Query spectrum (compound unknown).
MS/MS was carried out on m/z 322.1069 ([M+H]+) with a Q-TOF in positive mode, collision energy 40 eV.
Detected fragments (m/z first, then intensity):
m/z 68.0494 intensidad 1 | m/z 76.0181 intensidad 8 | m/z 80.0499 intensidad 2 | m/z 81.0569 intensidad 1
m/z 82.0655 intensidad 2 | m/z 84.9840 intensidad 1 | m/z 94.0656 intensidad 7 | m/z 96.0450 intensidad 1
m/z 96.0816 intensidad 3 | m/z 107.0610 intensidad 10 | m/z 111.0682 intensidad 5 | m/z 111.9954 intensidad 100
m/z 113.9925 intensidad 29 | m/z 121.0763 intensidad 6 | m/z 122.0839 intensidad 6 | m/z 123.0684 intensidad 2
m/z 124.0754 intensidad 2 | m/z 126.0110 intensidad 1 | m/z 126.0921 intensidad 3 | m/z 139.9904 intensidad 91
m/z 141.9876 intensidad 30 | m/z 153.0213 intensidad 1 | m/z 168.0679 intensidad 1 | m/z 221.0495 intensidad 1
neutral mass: 321.0993
precursor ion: C14H17ClN5O2+
fragments: 139.9904 C6H3ClNO+; 111.9954 C5H3ClN+; 107.0610 C6H7N2+
formula: C14H16ClN5O2
rdbe: 9
groups: amide; methoxy; pyridine; pyrrolidine; aryl chloride
smiles: COC1CN(C(=O)c2cncc(Cl)c2)CC1c1cn(C)nn1
